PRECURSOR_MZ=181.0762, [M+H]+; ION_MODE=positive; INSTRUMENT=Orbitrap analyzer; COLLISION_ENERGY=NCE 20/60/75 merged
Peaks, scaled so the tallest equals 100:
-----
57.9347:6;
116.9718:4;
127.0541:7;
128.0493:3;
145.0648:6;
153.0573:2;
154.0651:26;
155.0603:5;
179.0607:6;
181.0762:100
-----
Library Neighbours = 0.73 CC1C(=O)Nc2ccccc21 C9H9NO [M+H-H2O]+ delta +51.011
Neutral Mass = 180.0687
Formula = C12H8N2
Class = Organoheterocyclic compounds > Phenanthrolines
Smiles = c1cnc2c(c1)ccc1cccnc12
Name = 1,10-phenanthroline
